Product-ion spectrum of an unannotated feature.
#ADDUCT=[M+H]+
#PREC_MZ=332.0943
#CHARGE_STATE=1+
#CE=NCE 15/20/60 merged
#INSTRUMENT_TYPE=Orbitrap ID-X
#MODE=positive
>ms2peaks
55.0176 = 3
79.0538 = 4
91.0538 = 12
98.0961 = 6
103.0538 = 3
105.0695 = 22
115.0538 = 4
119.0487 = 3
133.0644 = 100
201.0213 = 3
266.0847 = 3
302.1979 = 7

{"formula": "C17H17NO4S", "smiles": "O=C(CC1OCCc2ccccc21)NS(=O)(=O)c1ccccc1"}
